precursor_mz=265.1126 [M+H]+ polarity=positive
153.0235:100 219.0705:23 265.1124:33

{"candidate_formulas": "C13H22Cl2O (+2.1 ppm), C6H15F3N4O4 (+3.0 ppm), C10H21N2O2PS (-3.1 ppm), C12H16N4OS (+3.2 ppm); 21 CHNOPSFCl formulas within 10 ppm", "formula": "C12H16N4OS", "smiles": "CCOC1CC(CSc2nc3ncncc3[nH]2)C1", "instrument": "Bruker timsTOF Pro 2", "collision_energy": "20 eV", "ccs": "161.2"}
